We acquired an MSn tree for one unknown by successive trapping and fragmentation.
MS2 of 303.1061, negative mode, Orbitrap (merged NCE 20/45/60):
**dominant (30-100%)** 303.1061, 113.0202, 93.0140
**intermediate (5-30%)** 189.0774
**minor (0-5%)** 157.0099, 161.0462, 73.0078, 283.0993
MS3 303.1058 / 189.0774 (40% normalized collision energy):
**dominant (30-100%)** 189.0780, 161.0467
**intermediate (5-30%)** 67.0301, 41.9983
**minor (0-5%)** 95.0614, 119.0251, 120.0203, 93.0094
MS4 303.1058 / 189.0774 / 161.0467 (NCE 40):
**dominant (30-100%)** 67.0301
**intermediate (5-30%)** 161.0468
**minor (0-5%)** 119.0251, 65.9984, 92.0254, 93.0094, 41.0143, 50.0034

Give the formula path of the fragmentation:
C15H13F2N4O-, minus C6H4F2 gives C9H9N4O-, minus C2H4 gives C7H5N4O-
Adduct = [M-H]-
Formula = C15H14F2N4O
Smiles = O=C(Nc1cnc(N2CCCC2)nc1)c1cc(F)cc(F)c1
Name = 3,5-DIFLUORO-N-[2-(PYRROLIDIN-1-YL)PYRIMIDIN-5-YL]BENZAMIDE
